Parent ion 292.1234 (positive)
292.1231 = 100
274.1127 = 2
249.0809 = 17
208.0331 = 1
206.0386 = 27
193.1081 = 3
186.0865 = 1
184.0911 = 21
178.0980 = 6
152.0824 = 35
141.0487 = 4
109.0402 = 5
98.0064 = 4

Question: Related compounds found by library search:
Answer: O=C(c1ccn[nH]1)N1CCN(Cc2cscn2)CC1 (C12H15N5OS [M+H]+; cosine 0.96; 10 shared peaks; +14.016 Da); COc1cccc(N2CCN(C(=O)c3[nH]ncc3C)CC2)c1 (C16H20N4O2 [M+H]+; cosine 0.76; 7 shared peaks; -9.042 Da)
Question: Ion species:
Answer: [M+H]+
Question: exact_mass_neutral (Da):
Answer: 291.1154
Question: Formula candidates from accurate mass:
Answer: C13H17N5OS (+2.6 ppm), C15H15F2N3O (-7.5 ppm), C14H18N3O2P (+8.5 ppm), C10H21N5OS2 (-9.0 ppm); 26 CHNOPSFCl formulas within 10 ppm
Question: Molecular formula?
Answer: C13H17N5OS
Question: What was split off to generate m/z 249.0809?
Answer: C2H5N
Question: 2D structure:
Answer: Cc1cc(C(=O)N2CCN(Cc3cscn3)CC2)[nH]n1
Question: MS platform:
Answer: Bruker timsTOF Pro 2
Question: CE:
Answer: 20 eV
Question: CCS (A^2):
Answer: 169.9
